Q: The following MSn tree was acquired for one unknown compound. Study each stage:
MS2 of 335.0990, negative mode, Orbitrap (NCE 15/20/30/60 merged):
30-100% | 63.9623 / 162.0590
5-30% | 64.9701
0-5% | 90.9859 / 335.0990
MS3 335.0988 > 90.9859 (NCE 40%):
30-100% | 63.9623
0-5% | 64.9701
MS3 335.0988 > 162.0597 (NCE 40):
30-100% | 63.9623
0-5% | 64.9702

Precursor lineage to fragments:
C12H17F2N4O3S- -(C10H14F2N4O)-> C2H3O2S-
C12H17F2N4O3S- -(C6H5F2N3O)-> C6H12NO2S-
1. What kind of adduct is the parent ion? [M-H]-
2. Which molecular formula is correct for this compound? C12H18F2N4O3S
3. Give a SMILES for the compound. CC1CCN(C(=O)Nc2cnn(CC(F)F)c2)CCS1(=O)=O
